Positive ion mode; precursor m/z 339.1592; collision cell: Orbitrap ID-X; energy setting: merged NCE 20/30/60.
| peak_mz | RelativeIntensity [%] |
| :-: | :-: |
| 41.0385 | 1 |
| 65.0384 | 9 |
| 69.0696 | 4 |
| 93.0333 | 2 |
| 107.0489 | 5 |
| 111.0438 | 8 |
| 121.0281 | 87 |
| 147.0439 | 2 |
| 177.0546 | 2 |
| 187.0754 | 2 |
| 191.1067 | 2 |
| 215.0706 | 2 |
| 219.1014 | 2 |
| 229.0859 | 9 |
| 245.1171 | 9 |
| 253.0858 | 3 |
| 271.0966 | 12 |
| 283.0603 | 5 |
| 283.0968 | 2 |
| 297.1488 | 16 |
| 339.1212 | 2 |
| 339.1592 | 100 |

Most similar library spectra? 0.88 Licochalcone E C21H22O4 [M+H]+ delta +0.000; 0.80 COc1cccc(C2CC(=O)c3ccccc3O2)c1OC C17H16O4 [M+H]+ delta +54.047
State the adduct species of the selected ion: [M+H]+
Formulas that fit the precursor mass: C21H22O4 (+0.3 ppm), C14H22N6O2S (-1.7 ppm), C16H31ClOS2 (+4.3 ppm), C22H23FS (+4.4 ppm); 26 CHNOPSFCl formulas within 5 ppm
What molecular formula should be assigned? C21H22O4
Mass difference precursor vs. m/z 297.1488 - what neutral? C2H2O
Write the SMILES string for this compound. C=CC(C)(C)c1cc(C=CC(=O)c2ccc(OC)cc2)c(O)cc1O
